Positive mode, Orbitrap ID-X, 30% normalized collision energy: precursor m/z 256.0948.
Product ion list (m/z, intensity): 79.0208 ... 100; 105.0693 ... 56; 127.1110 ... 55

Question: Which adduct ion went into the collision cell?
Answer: [M+Na]+
Question: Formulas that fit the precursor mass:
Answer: C6H15N7OS (-1.3 ppm), C13H15NO3 (+1.7 ppm), C11H17F2NS (+2.6 ppm), C10H16FNO4 (-3.2 ppm)
Question: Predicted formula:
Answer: C13H15NO3
Question: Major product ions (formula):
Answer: 105.0693 C8H9+
Question: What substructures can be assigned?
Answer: carboxylic acid; lactam; benzene ring
Question: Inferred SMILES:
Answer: Cc1ccc(CN2CC(C(=O)O)CC2=O)cc1
